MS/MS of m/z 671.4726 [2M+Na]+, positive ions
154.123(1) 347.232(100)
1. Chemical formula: C18H32N2O3
2. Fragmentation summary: 347.232 C18H32N2NaO3+
3. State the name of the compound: 2-cyclohexyl-N-{2-[4-(3-hydroxypropyl)piperidin-1-yl]-2-oxoethyl}acetamide
4. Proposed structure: O=C(CC1CCCCC1)NCC(=O)N1CCC(CCCO)CC1
5. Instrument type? Bruker timsTOF Pro 2
6. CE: 60 eV
7. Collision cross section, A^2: 266.9
